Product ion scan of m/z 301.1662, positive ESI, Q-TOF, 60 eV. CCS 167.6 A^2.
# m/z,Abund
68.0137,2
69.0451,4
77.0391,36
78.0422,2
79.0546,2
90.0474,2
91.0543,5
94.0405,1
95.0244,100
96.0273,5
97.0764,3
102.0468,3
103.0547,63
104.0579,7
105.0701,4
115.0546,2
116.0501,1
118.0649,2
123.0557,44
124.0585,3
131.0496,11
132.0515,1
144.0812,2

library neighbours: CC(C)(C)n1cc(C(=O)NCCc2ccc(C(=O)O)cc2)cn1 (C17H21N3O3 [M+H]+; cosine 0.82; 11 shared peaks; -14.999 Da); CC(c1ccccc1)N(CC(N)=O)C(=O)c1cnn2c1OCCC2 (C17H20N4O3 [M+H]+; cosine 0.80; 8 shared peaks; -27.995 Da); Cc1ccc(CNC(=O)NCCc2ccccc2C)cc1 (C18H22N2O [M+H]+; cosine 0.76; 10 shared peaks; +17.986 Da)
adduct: [M+H]+
candidate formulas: C16H20N4O2 (+1.0 ppm), C9H17FN10O (+6.1 ppm), C8H25ClN8S (-7.4 ppm), C9H25N4O5P (+8.9 ppm); 27 CHNOPSFCl formulas within 10 ppm
formula: C16H20N4O2
fragments: 123.0557 C6H7N2O+; 103.0547 C8H7+; 95.0244 C4H3N2O+
smiles: CCn1cc(C(=O)NCCc2cccc(C(=O)NC)c2)cn1
